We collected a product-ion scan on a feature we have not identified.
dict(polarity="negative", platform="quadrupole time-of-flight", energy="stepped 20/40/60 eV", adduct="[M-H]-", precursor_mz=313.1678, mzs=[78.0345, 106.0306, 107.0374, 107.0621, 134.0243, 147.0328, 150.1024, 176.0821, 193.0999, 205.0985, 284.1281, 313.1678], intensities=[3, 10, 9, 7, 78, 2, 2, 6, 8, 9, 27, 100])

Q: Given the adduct [M-H]-, what is the neutral mass? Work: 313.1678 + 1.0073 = 314.1751 Da.
Formula: C17H22N4O2, +2.5 ppm, RDBE 9 (one of 27 candidates at 10 ppm).
Peak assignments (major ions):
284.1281 C15H16N4O2-, loss of C2H5
205.0985 C11H13N2O2-, loss of C6H8N2
193.0999 C10H13N2O2-, loss of C7H8N2
176.0821 C9H10N3O-, loss of C8H11NO
134.0243 C7H4NO2-, loss of C10H17N3
107.0621 C6H7N2-, loss of C11H14N2O2
106.0306 C6H4NO-, loss of C11H17N3O
Suggested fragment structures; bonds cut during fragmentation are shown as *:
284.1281 *Oc1ccc(NC(=O)CN2Cc3c[nH]nc3C(C)C2)cc1
193.0999 *N(*)CC(=O)Nc1ccc(OCC)cc1
176.0821 *C(=O)CN1Cc2c[nH]nc2C(C)C1
134.0243 *Oc1ccc(NC(*)=O)cc1
Taken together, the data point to CCOc1ccc(NC(=O)CN2Cc3c[nH]nc3C(C)C2)cc1 (C17H22N4O2).
